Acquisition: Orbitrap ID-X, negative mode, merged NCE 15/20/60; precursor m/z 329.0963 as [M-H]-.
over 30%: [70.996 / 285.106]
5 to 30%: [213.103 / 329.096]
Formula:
C17H18N2O3S
Which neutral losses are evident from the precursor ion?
CO2 (carbon dioxide) to 285.106
Identify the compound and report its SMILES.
c1ccc2c(c1)CCCC2C(=O)NCc1nc(C)c(C(=O)O)s1
